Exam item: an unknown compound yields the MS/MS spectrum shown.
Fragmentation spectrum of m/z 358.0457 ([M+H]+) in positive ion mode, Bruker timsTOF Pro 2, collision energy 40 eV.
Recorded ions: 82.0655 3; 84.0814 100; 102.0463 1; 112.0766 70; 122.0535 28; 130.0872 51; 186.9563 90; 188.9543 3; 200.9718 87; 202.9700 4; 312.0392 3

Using [M+H]+, the arithmetic 358.0457 - 1.0073 gives 357.0384 Da for M.
Elemental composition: C15H17BrFNO3, +2.4 ppm, RDBE 7.
Identify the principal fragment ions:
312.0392 C14H16BrFNO+, loss of formic acid (or H2O + CO) (CH2O2)
200.9718 C8H7BrF+, loss of C7H11NO3
186.9563 C7H5BrF+, loss of C8H13NO3
130.0872 C6H12NO2+, loss of C9H6BrFO
122.0535 C8H7F+, loss of C7H11BrNO3
112.0766 C6H10NO+, loss of C9H8BrFO2
84.0814 C5H10N+, loss of C10H8BrFO3
Identified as CC1(C(=O)O)CCN(C(=O)CCc2ccc(Br)cc2F)C1 (molecular formula C15H17BrFNO3).
